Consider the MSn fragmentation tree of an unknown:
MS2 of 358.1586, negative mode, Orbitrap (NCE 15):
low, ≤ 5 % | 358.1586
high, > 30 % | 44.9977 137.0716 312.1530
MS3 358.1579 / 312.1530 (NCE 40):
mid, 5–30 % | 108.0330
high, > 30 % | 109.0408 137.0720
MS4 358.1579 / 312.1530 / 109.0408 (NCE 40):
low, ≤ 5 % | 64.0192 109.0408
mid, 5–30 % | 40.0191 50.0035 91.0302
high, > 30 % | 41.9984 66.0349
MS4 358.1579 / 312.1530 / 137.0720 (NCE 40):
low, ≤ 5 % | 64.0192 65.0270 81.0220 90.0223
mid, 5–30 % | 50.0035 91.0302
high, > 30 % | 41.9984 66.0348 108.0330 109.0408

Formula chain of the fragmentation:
C16H22F2N3O4-, minus CH2O2 gives C15H20F2N3O2-, minus C10H15F2NO gives C5H5N2O-
C16H22F2N3O4-, minus CH2O2 gives C15H20F2N3O2-, minus C8H11F2NO gives C7H9N2O-
Question: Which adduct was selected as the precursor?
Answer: [M+HCOO]-
Question: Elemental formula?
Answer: C15H21F2N3O2
Question: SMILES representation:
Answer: CCOc1cccc(NC(=O)NC2(C)CCC(F)(F)CC2)n1
